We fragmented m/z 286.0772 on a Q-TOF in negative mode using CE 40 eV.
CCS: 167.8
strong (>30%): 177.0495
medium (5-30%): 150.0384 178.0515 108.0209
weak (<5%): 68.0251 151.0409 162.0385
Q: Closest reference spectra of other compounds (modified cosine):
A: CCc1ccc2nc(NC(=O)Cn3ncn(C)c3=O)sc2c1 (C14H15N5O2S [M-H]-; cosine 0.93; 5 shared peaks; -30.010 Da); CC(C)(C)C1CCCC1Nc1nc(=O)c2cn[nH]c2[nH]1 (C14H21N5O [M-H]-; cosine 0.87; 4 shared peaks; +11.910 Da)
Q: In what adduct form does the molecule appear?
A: [M-H]-
Q: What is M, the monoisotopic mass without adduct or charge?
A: 287.0841
Q: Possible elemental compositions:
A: C8H16F2N3O4P (-0.6 ppm), C13H19ClNO2P (+1.0 ppm), C13H13N5OS (+1.4 ppm), C14H14N3O2P (+7.4 ppm), C8H19FN3O3PS (-8.4 ppm); 35 CHNOPSFCl formulas within 10 ppm
Q: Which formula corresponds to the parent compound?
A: C13H13N5OS
Q: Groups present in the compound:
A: amide; benzene ring; thiazole
Q: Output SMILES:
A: Cc1cc(C)c2nc(NC(=O)Cn3cncn3)sc2c1
